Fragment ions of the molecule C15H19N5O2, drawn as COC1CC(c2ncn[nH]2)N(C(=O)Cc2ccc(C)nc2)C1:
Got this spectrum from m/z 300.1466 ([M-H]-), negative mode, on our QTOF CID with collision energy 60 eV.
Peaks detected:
peaks <- data.frame(MZ = c(167.0982, 167.0932, 135.0681, 133.0518, 109.0531, 108.0579, 93.0208, 68.0267),
  y = c(4, 19, 49, 34, 9, 43, 100, 8),
  assignment = c(NA, "C7H11N4O-", "C6H7N4-", "C6H5N4-", "C4H5N4-", "C5H6N3-", "C3HN4-", "C2H2N3-"))
Collision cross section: 174.4
